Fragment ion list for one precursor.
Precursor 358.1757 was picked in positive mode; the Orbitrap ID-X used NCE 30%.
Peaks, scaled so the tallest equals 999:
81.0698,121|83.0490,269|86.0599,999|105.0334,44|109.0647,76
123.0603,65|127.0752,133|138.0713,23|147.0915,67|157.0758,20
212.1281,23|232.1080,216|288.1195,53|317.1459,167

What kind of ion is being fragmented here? [M+H]+
Write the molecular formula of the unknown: C19H23N3O4
Predicted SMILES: O=C(CCC1CCOC1)N1CCOCC1c1noc(-c2ccccc2)n1
